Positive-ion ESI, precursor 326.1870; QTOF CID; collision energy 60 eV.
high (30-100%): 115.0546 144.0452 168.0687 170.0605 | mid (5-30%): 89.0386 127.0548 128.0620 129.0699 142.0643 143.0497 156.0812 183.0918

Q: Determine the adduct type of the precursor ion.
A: [M+H]+
Q: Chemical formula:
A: C19H23N3O2
Q: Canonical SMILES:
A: COC1CC(N(C)Cc2cn(C)nc2-c2cc3ccccc3o2)C1
